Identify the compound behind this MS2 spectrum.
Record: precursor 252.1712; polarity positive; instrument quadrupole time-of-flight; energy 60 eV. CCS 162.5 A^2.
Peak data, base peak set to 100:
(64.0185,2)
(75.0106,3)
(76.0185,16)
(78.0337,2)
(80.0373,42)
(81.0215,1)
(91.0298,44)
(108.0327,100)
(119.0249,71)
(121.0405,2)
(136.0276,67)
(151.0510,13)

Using [M+H]+, the arithmetic 252.1712 - 1.0073 gives 251.1639 Da for M.
Against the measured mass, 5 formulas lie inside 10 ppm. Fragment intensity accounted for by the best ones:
C13H21N3O2 +2.2 ppm, 80%
C10H22FN3O3 -2.4 ppm, 0%
C11H26NO3P -4.4 ppm, 0%
C12H26ClNO2 -5.1 ppm, 0%
C8H22ClN7 +5.6 ppm, 70%
The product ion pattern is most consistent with C13H21N3O2 (mass error +2.2 ppm, RDBE 5).
Major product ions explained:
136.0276 C6H4N2O2+, loss of C7H18N
119.0249 C6H3N2O+, loss of C7H19NO
108.0327 C5H4N2O+, loss of C8H18NO
91.0298 C5H3N2+, loss of C8H19NO2
80.0373 C4H4N2+, loss of C9H18NO2
Spectrum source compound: CCC(CC)N(C)C(=O)Nc1ccc(OC)nc1, C13H21N3O2.
